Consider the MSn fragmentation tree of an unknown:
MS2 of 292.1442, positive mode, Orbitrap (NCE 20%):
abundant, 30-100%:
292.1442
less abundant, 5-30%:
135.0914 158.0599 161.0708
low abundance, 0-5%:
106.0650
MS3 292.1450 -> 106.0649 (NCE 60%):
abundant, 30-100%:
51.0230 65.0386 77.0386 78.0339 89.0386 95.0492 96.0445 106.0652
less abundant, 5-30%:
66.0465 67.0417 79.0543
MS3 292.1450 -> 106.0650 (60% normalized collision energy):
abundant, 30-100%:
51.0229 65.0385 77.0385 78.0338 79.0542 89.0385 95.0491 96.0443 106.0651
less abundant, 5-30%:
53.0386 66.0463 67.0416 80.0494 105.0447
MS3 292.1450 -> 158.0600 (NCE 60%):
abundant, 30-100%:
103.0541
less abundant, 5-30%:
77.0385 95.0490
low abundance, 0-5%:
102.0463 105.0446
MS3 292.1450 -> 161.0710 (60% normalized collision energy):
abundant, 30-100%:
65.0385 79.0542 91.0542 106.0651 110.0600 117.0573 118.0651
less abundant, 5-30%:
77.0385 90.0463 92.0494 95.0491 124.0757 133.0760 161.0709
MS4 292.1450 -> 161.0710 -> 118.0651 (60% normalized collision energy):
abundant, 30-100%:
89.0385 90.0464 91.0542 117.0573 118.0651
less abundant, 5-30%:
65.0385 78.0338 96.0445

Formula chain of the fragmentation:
C18H18N3O+ -(C11H10N2O)-> C7H8N+
C18H18N3O+ -(C11H10N2O)-> C7H8N+
C18H18N3O+ -(C8H10N2)-> C10H8NO+
C18H18N3O+ -(C9H9N)-> C9H9N2O+ -(CHNO)-> C8H8N+
Ionization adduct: [M+H]+. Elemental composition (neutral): C18H17N3O. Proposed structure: Cc1cccc2cc(C(=O)N3CCc4ncccc4C3)[nH]c12.
